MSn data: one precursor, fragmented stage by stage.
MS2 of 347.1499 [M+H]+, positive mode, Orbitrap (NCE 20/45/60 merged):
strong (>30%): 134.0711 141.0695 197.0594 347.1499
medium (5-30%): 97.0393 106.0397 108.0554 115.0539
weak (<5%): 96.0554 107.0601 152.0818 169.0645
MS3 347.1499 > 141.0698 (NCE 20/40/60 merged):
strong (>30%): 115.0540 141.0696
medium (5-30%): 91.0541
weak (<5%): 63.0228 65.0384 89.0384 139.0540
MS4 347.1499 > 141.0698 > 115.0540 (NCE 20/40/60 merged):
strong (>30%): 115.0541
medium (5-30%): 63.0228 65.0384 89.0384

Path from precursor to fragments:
C20H19N4O2+ -(C9H10N4O2)-> C11H9+ -(C2H2)-> C9H7+
1. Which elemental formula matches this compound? C20H18N4O2
2. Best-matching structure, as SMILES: c1cccc(Oc2ccc(C(=O)N3CC(Nc4ncccn4)C3)cc2)c1
